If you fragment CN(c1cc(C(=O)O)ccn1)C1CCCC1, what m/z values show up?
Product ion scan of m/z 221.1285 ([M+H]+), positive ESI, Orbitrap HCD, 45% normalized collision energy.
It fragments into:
{153.066, 100},{151.050, 33},{55.054, 23},{69.070, 20},{139.050, 10},{221.129, 8},{41.038, 5},{138.042, 5},{109.076, 4},{135.055, 4},{80.049, 3},{107.060, 3},{125.071, 3},{175.062, 2}
